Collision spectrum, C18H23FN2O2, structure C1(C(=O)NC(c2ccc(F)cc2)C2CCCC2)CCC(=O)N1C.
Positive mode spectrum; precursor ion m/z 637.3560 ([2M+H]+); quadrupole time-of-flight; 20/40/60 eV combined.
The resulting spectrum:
+++ (over 30%): m/z 319.182; 109.045; 177.108
++ (5 to 30%): m/z 143.082; 98.060
+ (up to 5%): m/z 81.070
CCS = 268.1
